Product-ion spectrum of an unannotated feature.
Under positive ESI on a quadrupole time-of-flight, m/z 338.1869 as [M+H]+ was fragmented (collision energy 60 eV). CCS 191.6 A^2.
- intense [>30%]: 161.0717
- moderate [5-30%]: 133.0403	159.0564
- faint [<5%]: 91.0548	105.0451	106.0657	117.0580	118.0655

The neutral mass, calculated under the [M+H]+ assumption, is 338.1869 - 1.0073 = 337.1796 Da.
Q: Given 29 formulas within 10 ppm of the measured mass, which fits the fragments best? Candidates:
C17H24FN3O3 -1.6 ppm, 100%
C20H23N3O2 +1.8 ppm, 100%
C13H20FN9O +6.3 ppm, 100%
Rather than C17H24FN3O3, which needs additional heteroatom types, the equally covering C20H23N3O2 is selected (+1.8 ppm, RDBE 11).
Explaining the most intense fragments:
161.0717 C9H9N2O+, loss of C11H15NO
159.0564 C9H7N2O+, loss of C11H17NO
133.0403 C7H5N2O+, loss of C13H19NO
Structural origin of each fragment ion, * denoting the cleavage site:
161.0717 *C(=O)Nc1cnc2c(c1)CCC2
159.0564 *C(=O)Nc1cnc2c(c1)CCC2
Annotation: n1cc(NC(=O)N2CCOC(c3ccccc3)CC2)cc2c1CCC2, C20H23N3O2
